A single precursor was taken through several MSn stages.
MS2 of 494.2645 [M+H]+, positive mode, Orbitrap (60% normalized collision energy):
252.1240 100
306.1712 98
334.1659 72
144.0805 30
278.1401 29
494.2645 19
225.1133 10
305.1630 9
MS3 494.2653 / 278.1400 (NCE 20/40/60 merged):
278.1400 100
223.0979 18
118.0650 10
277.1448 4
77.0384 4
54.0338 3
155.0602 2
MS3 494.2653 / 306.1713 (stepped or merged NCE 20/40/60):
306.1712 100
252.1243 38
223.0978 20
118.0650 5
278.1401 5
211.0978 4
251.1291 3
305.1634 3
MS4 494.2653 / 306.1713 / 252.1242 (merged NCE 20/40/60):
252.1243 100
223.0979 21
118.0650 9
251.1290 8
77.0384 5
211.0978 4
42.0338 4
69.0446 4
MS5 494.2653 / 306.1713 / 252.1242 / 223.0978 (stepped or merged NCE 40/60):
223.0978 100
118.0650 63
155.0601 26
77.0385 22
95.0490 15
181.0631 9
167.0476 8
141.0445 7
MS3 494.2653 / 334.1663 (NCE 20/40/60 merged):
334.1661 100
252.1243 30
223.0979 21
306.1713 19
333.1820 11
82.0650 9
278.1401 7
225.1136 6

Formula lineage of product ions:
C29H32N7O+, minus C13H16N2O gives C16H16N5+
C29H32N7O+, minus C11H12N2O gives C18H20N5+, minus C4H6 gives C14H14N5+, minus CH3N gives C13H11N4+
C29H32N7O+, minus C10H12N2 gives C19H20N5O+
Which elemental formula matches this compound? C29H31N7O. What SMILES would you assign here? Cc1nnc(N2CCC(C(=O)NCCc3c[nH]c4ccccc34)CC2)c2nn(-c3ccccc3)c(C)c12. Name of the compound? 1-{3,4-DIMETHYL-2-PHENYL-2H-PYRAZOLO[3,4-D]PYRIDAZIN-7-YL}-N-[2-(1H-INDOL-3-YL)ETHYL]PIPERIDINE-4-CARBOXAMIDE.
